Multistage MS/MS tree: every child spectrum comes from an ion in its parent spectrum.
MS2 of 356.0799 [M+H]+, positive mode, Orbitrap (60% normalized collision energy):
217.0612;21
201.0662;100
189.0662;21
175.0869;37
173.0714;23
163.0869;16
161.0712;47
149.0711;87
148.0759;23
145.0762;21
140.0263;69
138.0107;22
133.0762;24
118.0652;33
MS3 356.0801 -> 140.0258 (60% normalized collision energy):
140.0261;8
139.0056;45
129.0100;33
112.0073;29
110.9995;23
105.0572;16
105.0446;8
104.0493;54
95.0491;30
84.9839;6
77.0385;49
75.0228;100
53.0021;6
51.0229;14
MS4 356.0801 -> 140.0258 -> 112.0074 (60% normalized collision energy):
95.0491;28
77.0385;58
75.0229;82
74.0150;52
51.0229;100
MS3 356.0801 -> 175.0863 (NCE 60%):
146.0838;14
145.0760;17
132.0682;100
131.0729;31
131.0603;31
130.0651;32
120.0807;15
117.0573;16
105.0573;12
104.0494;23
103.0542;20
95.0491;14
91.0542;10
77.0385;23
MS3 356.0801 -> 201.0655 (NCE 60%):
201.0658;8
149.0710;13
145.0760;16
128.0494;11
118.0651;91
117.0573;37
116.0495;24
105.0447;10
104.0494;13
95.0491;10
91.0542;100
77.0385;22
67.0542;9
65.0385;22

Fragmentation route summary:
C18H15ClN3O3+ -(C11H8N2O3)-> C7H7ClN+ -(CH2N)-> C6H5Cl+
C18H15ClN3O3+ -(C8H4ClNO2)-> C10H11N2O+
C18H15ClN3O3+ -(C7H6ClNO)-> C11H9N2O2+
Which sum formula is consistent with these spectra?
C18H14ClN3O3
Structure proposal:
Cc1cc(C)c2c3c(oc2n1)C(=O)N(c1cccc(Cl)c1)CC(=O)N3
